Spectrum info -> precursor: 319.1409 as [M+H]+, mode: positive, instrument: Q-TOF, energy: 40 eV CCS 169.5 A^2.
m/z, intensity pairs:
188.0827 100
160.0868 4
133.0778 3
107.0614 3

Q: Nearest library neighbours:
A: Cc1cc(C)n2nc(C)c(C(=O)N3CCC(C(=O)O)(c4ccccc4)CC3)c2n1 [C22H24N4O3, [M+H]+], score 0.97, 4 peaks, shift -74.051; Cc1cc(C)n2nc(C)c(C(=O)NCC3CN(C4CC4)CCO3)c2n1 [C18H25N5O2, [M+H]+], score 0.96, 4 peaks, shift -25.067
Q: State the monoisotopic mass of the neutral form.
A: 318.1328
Q: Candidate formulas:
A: C8H24ClN6O3P (+0.1 ppm), C12H19FN4O5 (-1.0 ppm), C15H18N4O4 (+2.6 ppm), C13H15FN8O (-5.2 ppm); 43 CHNOPSFCl formulas within 10 ppm
Q: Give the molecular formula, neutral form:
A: C15H18N4O4
Q: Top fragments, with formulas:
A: 188.0827 C10H10N3O+, 160.0868 C9H10N3+
Q: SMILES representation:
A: Cc1cc(C)n2nc(C)c(C(=O)N3CCOC(C(=O)O)C3)c2n1
Q: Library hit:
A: 4-{2,5,7-trimethylpyrazolo[1,5-a]pyrimidine-3-carbonyl}morpholine-2-carboxylic acid
